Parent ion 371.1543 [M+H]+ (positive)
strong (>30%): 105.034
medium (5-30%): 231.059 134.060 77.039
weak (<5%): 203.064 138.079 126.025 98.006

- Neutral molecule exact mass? 370.1463
- Formulas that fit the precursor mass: C19H22N4O2S (+1.8 ppm), C16H21ClF2N6 (-3.8 ppm), C14H27ClN2O7 (-9.9 ppm); 92 CHNOPSFCl formulas within 10 ppm
- Best-fit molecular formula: C19H22N4O2S
- Hallmark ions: 105.034 = benzoyl, 77.039 = phenyl
- What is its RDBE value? 11
- Annotated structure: O=C(NCc1nc(CN2CCN3C(=O)CCC3C2)cs1)c1ccccc1
- What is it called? N-{[4-({6-oxo-octahydropyrrolo[1,2-a]pyrazin-2-yl}methyl)-1,3-thiazol-2-yl]methyl}benzamide
- Which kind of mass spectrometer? Bruker timsTOF Pro 2
- Which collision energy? 40 eV
- CCS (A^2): 185.1
